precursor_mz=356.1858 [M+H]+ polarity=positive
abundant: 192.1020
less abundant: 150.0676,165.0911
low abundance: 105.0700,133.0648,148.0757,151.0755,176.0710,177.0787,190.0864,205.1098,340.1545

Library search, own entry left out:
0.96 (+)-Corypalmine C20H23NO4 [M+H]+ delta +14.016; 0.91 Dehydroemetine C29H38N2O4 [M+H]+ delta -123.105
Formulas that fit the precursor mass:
C21H25NO4 (+0.5 ppm), C18H26FNO5 (-2.8 ppm), C15H34NO2PS2 (+4.7 ppm); 21 CHNOPSFCl formulas within 5 ppm
Suggest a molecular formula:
C21H25NO4
Formula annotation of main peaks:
192.1020 C11H14NO2+, 177.0787 C10H11NO2+, 165.0911 C10H13O2+, 150.0676 C9H10O2+
IHD?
10
What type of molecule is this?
Protoberberine alkaloids and derivatives
Functional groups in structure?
methoxy, tertiary amine, benzene ring
Deduced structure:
COc1cc2c(cc1OC)C1Cc3ccc(OC)c(OC)c3CN1CC2
Which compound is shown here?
Rotundine
Common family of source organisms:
Papaveraceae
MS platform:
Orbitrap ID-X
CE:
45% (normalized)
